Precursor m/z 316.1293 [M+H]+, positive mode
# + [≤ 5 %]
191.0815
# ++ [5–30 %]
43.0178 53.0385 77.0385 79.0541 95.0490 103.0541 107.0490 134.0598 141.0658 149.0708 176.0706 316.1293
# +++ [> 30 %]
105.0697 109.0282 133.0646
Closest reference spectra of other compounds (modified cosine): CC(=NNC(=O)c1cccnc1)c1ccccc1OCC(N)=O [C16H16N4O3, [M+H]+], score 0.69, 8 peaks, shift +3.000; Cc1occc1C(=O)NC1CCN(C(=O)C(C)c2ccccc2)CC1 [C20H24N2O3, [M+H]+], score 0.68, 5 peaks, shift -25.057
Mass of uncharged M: 315.1219
Neutral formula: C16H17N3O4
For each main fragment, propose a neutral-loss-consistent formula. 176.0706 C10H10NO2+; 133.0646 C9H9O+; 109.0282 C6H5O2+; 107.0490 C7H7O+; 95.0490 C6H7O+; 79.0541 C6H7+; 53.0385 C4H5+; 43.0178 C2H3O+
Structure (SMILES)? CC(=NNC(=O)c1ccoc1C)c1ccccc1OCC(N)=O
Instrument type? Orbitrap ID-X, MSn scans merged into one pseudo-MS2
CE: merged NCE 20/30/40/60
